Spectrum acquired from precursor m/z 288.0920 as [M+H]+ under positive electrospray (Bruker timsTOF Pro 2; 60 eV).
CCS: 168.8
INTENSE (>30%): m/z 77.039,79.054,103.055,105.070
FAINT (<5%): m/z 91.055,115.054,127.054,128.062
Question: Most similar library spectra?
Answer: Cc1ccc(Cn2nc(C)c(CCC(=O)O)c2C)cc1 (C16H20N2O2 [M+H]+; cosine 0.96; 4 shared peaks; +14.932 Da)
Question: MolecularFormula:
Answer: C13H13N5OS
Question: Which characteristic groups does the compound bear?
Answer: thioether, benzene ring
Question: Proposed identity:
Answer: 2-[(2-phenylethyl)sulfanyl]-5-[(1H-1,2,4-triazol-1-yl)methyl]-1,3,4-oxadiazole
Question: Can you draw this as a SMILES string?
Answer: c1ccc(CCSc2nnc(Cn3cncn3)o2)cc1
